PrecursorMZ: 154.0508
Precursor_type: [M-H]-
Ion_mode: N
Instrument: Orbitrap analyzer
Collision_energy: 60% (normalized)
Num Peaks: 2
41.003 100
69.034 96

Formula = C7H9NO3
Groups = carboxylic acid
Smiles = Cc1noc(C)c1CC(=O)O
